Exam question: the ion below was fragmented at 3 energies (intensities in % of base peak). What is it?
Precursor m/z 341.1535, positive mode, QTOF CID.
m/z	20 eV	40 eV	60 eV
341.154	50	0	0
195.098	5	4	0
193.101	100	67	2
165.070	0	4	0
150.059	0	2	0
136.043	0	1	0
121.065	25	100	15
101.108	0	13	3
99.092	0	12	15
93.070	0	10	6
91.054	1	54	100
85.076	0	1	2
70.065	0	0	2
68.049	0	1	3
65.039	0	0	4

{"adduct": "[M+H]+", "fragments": "121.065 C8H9O+; 101.108 C5H13N2+; 99.092 C5H11N2+; 93.070 C7H9+; 91.054 C7H7+", "formula": "C16H24N2O4S", "smiles": "CCS(=O)(=O)N1CCCN(C(=O)Cc2ccccc2OC)CC1"}
